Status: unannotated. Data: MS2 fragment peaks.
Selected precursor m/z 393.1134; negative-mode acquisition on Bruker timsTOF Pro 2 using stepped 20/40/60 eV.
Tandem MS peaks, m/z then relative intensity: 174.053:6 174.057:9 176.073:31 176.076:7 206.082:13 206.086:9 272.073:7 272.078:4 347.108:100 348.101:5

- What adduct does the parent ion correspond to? [M+HCOO]-
- How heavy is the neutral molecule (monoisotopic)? 348.1144
- Can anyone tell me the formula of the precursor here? C18H21N2O6S-
- Which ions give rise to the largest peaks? 347.108 C17H19N2O4S-, 272.078 C15H14NO2S-, 206.082 C11H12NO3-, 176.073 C10H10NO2-, 174.057 C10H8NO2-
- Interpret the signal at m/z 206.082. C11H12NO3-
- Losses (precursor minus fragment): CH2O2 (formic acid from the adduct) to 347.108
- Anyone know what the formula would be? C17H20N2O4S
- Rings/DBs: 9
- What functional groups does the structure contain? amide; methoxy; benzene ring; thiophene
- Top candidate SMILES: c1(OCc2cccs2)cccc(C(=O)NC(C)(COC)C(N)=O)c1
